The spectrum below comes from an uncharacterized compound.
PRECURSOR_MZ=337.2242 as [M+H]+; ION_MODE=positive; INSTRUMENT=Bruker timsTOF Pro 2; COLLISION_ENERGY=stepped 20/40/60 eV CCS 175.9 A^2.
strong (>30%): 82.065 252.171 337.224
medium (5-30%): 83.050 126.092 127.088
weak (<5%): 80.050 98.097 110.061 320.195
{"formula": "C17H28N4O3", "smiles": "CCC(N)C(=O)N1CCC(Cc2nc(C3CCOCC3)no2)CC1"}
